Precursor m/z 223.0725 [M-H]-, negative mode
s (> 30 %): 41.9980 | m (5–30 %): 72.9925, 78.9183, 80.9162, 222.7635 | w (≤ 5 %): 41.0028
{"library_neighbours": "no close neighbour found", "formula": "C10H12N2O4", "instrument": "Orbitrap ID-X", "collision_energy": "NCE 60"}
